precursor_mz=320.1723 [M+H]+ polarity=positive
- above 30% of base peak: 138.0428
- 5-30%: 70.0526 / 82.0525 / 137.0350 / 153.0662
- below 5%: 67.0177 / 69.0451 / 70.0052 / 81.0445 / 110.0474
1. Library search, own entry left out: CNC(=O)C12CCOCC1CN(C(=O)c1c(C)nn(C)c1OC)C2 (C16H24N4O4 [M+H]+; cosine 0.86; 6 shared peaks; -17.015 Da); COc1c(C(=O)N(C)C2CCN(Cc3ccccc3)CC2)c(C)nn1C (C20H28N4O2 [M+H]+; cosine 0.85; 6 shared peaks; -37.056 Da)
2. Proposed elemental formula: C15H21N5O3
3. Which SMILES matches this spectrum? COc1c(C(=O)N2CCCC(c3nc(C)no3)C2)c(C)nn1C
4. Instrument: Bruker timsTOF Pro 2
5. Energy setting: 60 eV
6. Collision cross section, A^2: 169.6
